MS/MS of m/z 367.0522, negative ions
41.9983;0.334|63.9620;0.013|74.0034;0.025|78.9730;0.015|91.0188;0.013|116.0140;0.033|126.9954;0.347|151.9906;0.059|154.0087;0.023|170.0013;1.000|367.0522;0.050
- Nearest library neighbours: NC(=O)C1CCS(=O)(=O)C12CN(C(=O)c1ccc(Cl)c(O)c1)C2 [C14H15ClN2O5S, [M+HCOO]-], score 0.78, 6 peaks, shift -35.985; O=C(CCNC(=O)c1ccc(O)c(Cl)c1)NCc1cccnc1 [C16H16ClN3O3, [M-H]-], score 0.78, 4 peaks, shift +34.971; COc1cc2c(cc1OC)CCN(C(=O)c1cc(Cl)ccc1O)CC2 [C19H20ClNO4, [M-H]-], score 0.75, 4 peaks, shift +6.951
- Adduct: [M-H]-
- Possible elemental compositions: C16H17ClN2O4S (-0.8 ppm), C9H12Cl2F2N10 (+0.9 ppm), C11H11F3N4O7 (+4.1 ppm); 87 CHNOPSFCl formulas within 5 ppm
- Which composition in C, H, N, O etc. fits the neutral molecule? C16H17ClN2O4S
- Elemental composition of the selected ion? C16H16ClN2O4S-
- Loss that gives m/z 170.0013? C9H11NO2S
- What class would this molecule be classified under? Benzene and substituted derivatives / Benzenesulfonamides
- Notes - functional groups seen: amide, methoxy, sulfonamide, benzene ring, aryl chloride
- Inferred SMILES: c1cc(Cl)cc(C(=O)NCCc2ccc(S(N)(=O)=O)cc2)c1OC
- Instrument: Orbitrap ID-X, MSn scans merged into one pseudo-MS2
- Collision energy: NCE 20/30/40/60 merged
